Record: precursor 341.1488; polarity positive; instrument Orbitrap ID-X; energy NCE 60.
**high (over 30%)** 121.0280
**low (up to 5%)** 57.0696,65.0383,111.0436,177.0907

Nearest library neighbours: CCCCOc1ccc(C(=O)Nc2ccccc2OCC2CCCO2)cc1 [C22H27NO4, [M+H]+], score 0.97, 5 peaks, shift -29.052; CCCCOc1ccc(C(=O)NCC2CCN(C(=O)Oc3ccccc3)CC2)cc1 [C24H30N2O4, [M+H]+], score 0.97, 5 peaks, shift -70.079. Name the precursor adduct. [M+H]+. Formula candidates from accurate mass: C11H21F5N2O4 (-1.8 ppm), C13H29N2O2PS2 (+2.1 ppm), C19H20N2O4 (-2.3 ppm), C10H19F3N8S (+2.9 ppm), C9H21ClF4N6O (+4.0 ppm); 31 CHNOPSFCl formulas within 5 ppm. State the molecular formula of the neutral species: C19H20N2O4. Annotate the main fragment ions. 121.0280 C7H5O2+. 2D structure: c1(-c2cc(CNC(=O)c3ccc(OCCCC)cc3)no2)ccco1.
